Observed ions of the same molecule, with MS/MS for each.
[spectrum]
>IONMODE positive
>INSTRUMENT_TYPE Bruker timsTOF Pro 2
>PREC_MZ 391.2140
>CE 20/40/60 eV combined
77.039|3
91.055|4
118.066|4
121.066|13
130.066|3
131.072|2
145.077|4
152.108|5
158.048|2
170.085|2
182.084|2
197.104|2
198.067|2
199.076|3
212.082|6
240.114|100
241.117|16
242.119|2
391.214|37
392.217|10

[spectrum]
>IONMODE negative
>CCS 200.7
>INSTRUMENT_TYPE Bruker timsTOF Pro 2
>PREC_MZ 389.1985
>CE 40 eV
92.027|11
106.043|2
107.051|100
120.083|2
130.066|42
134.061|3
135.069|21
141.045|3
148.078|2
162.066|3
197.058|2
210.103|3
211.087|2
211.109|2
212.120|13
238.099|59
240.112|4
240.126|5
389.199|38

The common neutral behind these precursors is 390.2067 from 391.2140 as [M+H]+, 390.2058 from 389.1985 as [M-H]-.
Which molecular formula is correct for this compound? C23H26N4O2. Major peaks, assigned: from the [M-H]- precursor, 240.112 C14H14N3O-; 238.099 C14H12N3O-; 212.120 C13H14N3-; 130.066 C9H8N-; 107.051 C7H7O-. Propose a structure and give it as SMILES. COc1cccc(CN(C)C(=O)Nc2c(C)c(C3CC3)nn2-c2ccccc2)c1.
